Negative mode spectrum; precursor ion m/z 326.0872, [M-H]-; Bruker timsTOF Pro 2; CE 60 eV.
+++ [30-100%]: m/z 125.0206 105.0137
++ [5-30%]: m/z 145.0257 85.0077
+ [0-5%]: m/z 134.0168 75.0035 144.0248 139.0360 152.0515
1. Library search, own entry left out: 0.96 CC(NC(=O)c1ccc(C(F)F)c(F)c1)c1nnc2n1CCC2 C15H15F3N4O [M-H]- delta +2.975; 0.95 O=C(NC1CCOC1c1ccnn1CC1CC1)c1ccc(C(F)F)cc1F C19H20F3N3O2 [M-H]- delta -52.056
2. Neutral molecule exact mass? 327.0943
3. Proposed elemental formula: C13H12F3N5O2
4. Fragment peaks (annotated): 145.0257 C7H4F3-, 125.0206 C7H3F2-, 105.0137 C7H2F-
5. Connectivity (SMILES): O=C(c1ccc(C(F)F)c(F)c1)N1CCOCC1c1nnn[nH]1
